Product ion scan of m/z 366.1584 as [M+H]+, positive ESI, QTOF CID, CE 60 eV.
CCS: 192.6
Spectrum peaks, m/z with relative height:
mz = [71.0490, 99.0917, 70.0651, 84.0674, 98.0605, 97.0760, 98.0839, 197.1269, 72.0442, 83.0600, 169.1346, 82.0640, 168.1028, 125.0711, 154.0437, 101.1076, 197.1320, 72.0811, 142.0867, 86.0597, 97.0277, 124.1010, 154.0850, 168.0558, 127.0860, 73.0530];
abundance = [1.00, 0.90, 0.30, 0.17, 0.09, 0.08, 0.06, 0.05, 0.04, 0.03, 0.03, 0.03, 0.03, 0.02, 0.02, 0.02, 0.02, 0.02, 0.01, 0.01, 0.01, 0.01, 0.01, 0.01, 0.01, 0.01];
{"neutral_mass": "365.1506", "precursor_ion": "C18H25ClN3O3+", "fragments": "99.0917 C5H11N2+; 98.0605 C5H8NO+; 84.0674 C4H8N2+; 71.0490 C4H7O+; 70.0651 C4H8N+", "formula": "C18H24ClN3O3", "rdbe": "8", "groups": "amide; tertiary amine; benzene ring; piperazine; aryl chloride", "smiles": "Cc1ccc(Cl)cc1NC(=O)CN1CCN(C(=O)C2CCCO2)CC1"}
